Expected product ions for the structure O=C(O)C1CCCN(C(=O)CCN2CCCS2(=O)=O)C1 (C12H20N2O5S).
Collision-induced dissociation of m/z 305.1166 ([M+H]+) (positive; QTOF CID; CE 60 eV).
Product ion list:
70.066	110	C4H8N+
82.066	35	C5H8N+
84.082	999	C5H10N+
112.076	246	C6H10NO+
128.071	65	C6H10NO2+
130.087	42	C6H12NO2+
134.028	601	C4H8NO2S+
CCS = 163.4
